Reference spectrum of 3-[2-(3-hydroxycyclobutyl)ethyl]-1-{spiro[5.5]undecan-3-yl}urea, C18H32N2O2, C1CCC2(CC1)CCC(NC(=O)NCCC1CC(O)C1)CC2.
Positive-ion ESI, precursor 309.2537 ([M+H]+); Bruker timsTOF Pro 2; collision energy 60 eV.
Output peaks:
dominant [30-100%]: 67.0543,79.0543,81.0699,95.0860 | intermediate [5-30%]: 65.0387,77.0386,83.0853,93.0699,109.1012 | minor [0-5%]: 69.0694,91.0554,98.0971
CCS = 187.1
